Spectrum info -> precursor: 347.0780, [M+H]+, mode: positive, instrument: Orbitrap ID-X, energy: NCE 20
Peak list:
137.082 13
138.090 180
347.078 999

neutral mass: 346.0711
formula: C13H13F3N4O2S
fragments: 138.090 C6H10N4+
smiles: CN(C)c1ncc(NS(=O)(=O)c2cccc(C(F)(F)F)c2)cn1
